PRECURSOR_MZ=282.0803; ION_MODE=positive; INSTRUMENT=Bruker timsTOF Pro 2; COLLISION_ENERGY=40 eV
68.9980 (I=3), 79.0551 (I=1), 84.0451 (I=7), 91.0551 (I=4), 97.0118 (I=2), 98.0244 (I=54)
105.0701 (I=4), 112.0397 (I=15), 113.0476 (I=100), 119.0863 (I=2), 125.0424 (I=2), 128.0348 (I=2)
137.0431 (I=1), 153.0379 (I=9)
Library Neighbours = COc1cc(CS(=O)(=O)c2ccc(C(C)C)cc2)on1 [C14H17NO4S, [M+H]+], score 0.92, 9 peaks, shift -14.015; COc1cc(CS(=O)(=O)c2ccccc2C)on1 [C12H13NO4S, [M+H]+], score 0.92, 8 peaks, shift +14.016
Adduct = [M+H]+
Neutral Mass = 281.0722
Formula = C13H15NO4S
Fragments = 153.0379 C8H9OS+, 113.0476 C5H7NO2+, 112.0397 C5H6NO2+, 105.0701 C8H9+, 98.0244 C4H4NO2+, 91.0551 C7H7+, 84.0451 C4H6NO+, 68.9980 C3HO2+
Groups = sulfone; methoxy; benzene ring
Smiles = C(c1cc(OC)no1)S(=O)(=O)c1ccc(C)c(C)c1
Name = 5-[(3,4-dimethylbenzenesulfonyl)methyl]-3-methoxy-1,2-oxazole
